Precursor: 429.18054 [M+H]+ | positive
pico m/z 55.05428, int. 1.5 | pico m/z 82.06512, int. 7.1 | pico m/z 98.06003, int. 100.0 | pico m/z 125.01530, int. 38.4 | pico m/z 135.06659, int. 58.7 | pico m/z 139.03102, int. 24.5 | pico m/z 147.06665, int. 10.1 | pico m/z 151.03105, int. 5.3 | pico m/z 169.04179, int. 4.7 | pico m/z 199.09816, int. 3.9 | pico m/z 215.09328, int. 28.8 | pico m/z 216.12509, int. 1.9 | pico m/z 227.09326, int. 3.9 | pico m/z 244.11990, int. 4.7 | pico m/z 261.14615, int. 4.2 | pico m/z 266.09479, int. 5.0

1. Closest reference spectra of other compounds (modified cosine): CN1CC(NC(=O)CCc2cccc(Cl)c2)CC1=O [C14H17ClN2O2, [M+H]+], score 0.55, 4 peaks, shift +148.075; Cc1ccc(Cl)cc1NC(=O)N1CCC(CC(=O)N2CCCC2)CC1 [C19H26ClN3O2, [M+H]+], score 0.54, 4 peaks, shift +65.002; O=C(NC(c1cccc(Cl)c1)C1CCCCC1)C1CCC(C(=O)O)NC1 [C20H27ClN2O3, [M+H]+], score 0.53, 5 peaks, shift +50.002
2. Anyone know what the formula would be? C21H25ClN6O2
3. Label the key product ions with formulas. 135.06659 C6H7N4+, 125.01530 C7H6Cl+, 98.06003 C5H8NO+
4. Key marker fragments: 125.01530 = chlorobenzyl
5. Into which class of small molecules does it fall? Amino acids, peptides, and analogues
6. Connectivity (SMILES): NC1(C(=O)NC(CCO)c2ccc(Cl)cc2)CCN(c2ncnc3[nH]ccc23)CC1
7. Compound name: capivasertib
8. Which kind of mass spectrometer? Orbitrap ID-X
9. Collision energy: 45% (normalized)
